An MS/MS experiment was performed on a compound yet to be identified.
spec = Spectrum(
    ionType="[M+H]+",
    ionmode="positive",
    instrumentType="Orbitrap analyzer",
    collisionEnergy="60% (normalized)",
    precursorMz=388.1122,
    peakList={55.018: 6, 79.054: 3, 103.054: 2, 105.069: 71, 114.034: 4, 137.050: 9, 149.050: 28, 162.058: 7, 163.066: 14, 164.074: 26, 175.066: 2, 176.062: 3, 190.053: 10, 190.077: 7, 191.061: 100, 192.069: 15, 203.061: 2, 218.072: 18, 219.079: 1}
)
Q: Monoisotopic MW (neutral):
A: 387.1053
Q: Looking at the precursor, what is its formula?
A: C19H19FN3O3S+
Q: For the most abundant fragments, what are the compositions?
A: 218.072 C11H9FN3O+, 191.061 C10H8FN2O+, 163.066 C9H8FN2+, 149.050 C8H6FN2+, 105.069 C8H9+
Q: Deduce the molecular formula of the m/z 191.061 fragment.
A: C10H8FN2O+
Q: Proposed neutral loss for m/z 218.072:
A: C8H10O2S
Q: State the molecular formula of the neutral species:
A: C19H18FN3O3S
Q: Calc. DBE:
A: 12
Q: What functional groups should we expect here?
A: sulfonamide; benzene ring; pyridine; pyrimidine; aryl fluoride
Q: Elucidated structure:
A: Cc1cccc(CS(=O)(=O)N2CCc3nc4ccc(F)cn4c(=O)c3C2)c1
